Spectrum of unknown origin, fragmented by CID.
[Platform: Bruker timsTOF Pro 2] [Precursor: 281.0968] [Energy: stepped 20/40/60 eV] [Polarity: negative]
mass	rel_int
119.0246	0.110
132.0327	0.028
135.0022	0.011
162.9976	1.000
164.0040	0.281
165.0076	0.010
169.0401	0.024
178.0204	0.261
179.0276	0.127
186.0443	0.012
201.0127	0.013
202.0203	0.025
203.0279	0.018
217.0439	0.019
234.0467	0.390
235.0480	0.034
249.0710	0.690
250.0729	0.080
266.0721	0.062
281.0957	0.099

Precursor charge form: [M-H]-
Provide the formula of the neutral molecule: C13H18N2O3S
Functional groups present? methoxy, thioether, benzene ring, imidazole
What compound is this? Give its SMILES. COCC(CSc1nc2ccc(OC)cc2[nH]1)OC
Identify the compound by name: 2-[(2,3-dimethoxypropyl)sulfanyl]-6-methoxy-1H-1,3-benzodiazole
